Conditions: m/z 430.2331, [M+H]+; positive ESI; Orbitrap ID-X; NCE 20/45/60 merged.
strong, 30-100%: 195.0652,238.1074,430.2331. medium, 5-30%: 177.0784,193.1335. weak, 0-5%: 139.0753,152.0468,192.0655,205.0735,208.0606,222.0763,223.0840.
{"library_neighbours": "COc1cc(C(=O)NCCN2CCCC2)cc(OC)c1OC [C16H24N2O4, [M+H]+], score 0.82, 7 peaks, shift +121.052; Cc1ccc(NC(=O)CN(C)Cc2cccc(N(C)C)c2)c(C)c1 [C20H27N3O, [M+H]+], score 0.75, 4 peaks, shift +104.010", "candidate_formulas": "C23H31N3O5 (-1.3 ppm), C16H31N9O3S (-2.9 ppm), C18H34F3N3O3S (-3.4 ppm); 43 CHNOPSFCl formulas within 5 ppm", "formula": "C23H31N3O5", "fragments": "238.1074 C12H16NO4+; 222.0763 C11H12NO4+; 208.0606 C10H10NO4+; 195.0652 C10H11O4+; 193.1335 C11H17N2O+; 192.0655 C10H10NO3+; 177.0784 C10H11NO2+; 152.0468 C8H8O3+", "smiles": "COc1ccccc1N1CCN(CCNC(=O)c2cc(OC)c(OC)c(OC)c2)CC1"}
